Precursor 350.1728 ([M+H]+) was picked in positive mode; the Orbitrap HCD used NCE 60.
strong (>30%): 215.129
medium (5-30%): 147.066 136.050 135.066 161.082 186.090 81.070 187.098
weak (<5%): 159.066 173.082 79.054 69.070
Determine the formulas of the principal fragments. 215.129 C12H15N4+; 147.066 C7H7N4+; 136.050 C6H6N3O+. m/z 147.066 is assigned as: C7H7N4+. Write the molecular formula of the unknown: C18H19N7O. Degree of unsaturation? 13. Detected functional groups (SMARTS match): aniline nitrogen; piperidine; imidazole; pyrazole; pyrimidine. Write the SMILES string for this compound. c1cn2nc(OCC3CCN(c4ccn5nccc5n4)CC3)ccc2n1.
